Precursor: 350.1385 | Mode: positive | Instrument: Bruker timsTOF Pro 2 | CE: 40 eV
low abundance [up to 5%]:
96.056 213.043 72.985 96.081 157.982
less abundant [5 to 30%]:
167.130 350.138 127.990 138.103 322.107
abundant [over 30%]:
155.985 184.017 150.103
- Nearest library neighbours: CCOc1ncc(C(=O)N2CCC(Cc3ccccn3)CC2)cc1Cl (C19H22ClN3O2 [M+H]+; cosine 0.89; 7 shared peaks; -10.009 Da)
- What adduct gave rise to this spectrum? [M+H]+
- Mass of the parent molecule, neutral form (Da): 349.1306
- Assigned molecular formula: C16H20ClN5O2
- Assign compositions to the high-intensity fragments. 184.017 C8H7ClNO2+, 167.130 C8H15N4+, 155.985 C6H3ClNO2+, 150.103 C8H12N3+, 127.990 C5H3ClNO+
- Rings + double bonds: 9
- What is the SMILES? n1cc(C(=O)NCc2nnc3n2CCCCC3)cc(Cl)c1OCC
